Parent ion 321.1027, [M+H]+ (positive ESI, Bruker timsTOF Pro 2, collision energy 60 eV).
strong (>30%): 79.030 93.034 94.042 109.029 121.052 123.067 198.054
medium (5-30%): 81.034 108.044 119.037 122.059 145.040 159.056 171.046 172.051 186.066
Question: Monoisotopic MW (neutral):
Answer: 320.0943
Question: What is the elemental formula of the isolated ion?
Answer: C14H17N4O3S+
Question: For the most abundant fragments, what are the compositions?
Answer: 123.067 C5H7N4+; 121.052 C5H5N4+; 94.042 C4H4N3+; 93.034 C6H5O+; 79.030 C4H3N2+
Question: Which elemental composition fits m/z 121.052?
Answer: C5H5N4+
Question: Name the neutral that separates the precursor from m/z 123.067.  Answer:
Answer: C9H10O3S
Question: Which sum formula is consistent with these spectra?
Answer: C14H16N4O3S
Question: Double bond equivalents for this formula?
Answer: 9
Question: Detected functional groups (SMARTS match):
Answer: aniline nitrogen; nitrile; sulfonamide; benzene ring; pyrazole
Question: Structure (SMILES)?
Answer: CC(C)Oc1ccc(S(=O)(=O)Nc2nn(C)cc2C#N)cc1
